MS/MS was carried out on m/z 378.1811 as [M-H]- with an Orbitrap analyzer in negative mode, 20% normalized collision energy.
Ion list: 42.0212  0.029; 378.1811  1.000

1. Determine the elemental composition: C22H25N3O3
2. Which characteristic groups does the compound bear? amide; benzene ring; pyrrolidine
3. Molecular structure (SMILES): CN(C)C(=O)Cc1ccc(NC(=O)C2CCCN2C(=O)c2ccccc2)cc1
